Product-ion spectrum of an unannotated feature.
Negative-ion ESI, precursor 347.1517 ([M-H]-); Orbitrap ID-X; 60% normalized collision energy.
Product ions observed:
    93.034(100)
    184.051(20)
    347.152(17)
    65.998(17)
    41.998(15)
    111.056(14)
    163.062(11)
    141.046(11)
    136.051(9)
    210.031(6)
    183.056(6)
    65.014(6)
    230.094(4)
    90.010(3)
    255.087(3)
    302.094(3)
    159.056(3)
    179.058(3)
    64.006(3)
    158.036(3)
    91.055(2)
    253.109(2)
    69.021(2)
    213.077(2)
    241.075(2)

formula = C20H20N4O2
smiles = Cc1ccc(C(=O)Nc2c(C(=O)N(C)C)cnn2-c2ccccc2)cc1
